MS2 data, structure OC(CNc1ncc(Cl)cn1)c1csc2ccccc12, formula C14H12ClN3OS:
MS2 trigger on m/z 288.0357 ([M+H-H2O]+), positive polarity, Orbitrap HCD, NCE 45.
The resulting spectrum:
m_z: [259.009,159.026,224.040,130.016,115.054,149.042,255.056,147.026,140.001,202.032,288.036,254.048,271.009,225.048]
RelativeIntensity: [1.00,0.77,0.71,0.32,0.31,0.27,0.25,0.25,0.24,0.18,0.17,0.17,0.13,0.09]
ion: [null,"C10H7S+",null,"C4H5ClN3+",null,"C9H9S+",null,"C9H7S+","C5H3ClN3+",null,"C14H11ClN3S+",null,"C14H8ClN2S+",null]
